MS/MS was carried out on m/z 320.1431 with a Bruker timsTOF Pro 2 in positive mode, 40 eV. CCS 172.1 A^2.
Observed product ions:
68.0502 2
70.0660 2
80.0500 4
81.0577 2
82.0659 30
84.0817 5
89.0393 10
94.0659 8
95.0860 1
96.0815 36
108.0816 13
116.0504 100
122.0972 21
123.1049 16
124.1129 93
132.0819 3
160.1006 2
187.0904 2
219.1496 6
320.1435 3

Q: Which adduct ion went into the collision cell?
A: [M+H]+
Q: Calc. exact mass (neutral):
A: 319.1354
Q: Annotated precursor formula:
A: C16H22N3O2S+
Q: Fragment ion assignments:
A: 124.1129 C8H14N+, 116.0504 C8H6N+, 96.0815 C6H10N+
Q: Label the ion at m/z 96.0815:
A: C6H10N+
Q: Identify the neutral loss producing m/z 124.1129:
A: C8H8N2O2S
Q: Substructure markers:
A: 84.0817 = tetrahydropyridinium (piperidine type)
Q: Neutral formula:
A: C16H21N3O2S
Q: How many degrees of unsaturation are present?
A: 8
Q: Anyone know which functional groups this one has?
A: tertiary amine; nitrile; sulfonamide; benzene ring; piperidine
Q: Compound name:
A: 1-(3-cyanophenyl)-N-[1-(prop-2-en-1-yl)piperidin-4-yl]methanesulfonamide
Q: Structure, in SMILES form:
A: C=CCN1CCC(NS(=O)(=O)Cc2cccc(C#N)c2)CC1
